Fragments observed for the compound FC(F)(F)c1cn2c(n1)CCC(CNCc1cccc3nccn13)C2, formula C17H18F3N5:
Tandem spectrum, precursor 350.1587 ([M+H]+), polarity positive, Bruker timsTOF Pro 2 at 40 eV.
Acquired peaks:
HIGH [over 30%]: 131.0607 [C8H7N2+]. MID [5 to 30%]: 119.0605 [C7H7N2+]; 290.1406 [C17H16N5+]; 310.1468 [C17H17FN5+]. LOW [up to 5%]: 261.1154 [C16H13N4+].
CCS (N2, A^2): 168.2
